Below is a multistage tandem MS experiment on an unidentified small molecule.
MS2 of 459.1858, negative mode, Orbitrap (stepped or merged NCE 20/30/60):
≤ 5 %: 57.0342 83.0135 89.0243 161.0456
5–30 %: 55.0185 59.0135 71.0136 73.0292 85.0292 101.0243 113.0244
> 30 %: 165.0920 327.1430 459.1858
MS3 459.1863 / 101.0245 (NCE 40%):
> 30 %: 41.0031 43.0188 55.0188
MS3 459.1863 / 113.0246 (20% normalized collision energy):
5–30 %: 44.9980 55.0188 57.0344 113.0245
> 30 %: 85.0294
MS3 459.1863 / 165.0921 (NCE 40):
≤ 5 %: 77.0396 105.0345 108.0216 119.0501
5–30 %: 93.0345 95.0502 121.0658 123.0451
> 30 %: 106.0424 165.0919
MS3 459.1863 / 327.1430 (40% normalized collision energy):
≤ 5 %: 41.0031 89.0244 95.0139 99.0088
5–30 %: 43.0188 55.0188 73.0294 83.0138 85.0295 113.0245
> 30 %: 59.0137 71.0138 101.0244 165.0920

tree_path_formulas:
C21H31O11-, minus C17H26O8 gives C4H5O3-
C21H31O11-, minus C16H26O8 gives C5H5O3-
C21H31O11-, minus C11H18O9 gives C10H13O2-
C21H31O11-, minus C5H8O4 gives C16H23O7-
Precursor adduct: [M-H]-
What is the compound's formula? C21H32O11
Identify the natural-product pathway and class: Shikimates and Phenylpropanoids / Phenylethanoids (C6-C2)
Exam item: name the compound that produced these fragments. 6''-Arabinosylrhododendrin
Structure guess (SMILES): CC(CCc1ccc(O)cc1)OC1OC(COC2OC(CO)C(O)C2O)C(O)C(O)C1O
Most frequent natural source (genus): Betula
